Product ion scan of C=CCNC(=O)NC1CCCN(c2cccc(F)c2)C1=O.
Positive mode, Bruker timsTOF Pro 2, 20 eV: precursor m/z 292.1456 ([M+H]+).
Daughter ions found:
70.0657  6
98.0608  3
138.0924  6
139.0510  14
150.0924  2
153.1032  4
181.0980  100
292.1456  14
